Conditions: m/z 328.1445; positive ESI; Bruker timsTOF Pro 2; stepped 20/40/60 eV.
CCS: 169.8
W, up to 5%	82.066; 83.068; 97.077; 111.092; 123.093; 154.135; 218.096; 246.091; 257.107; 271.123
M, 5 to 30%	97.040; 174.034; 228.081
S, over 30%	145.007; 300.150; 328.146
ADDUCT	[M+H]+
PRECURSOR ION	C13H22N5O3S+
FRAGMENTS	300.150 C12H22N5O2S+; 228.081 C9H14N3O2S+; 154.135 C8H16N3+; 145.007 C4H5N2O2S+; 97.040 C4H5N2O+
FORMULA	C13H21N5O3S
RDBE	6
GROUPS	lactam; secondary amine; sulfonamide; piperidine; piperazine; pyrazole
SMILES	Cn1nccc1S(=O)(=O)N1CCCC(N2CCNCC2=O)C1
